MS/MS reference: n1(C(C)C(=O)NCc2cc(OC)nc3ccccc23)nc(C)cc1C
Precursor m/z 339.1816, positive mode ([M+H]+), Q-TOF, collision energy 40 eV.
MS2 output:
big peaks [30-100%] | 123.0923 [C7H11N2+]	172.0753 [C11H10NO+]	187.0872 [C11H11N2O+]	188.0944 [C11H12N2O+]	243.1135 [C14H15N2O2+]
mid-size peaks [5-30%] | 97.0766 [C5H9N2+]	111.0922 [C6H11N2+]	130.0656 [C9H8N+]	142.0658 [C10H8N+]	144.0813 [C10H10N+]	154.0656 [C11H8N+]	157.0765 [C10H9N2+]	160.0761 [C10H10NO+]	211.0866 [C13H11N2O+]	215.1183 [C13H15N2O+]
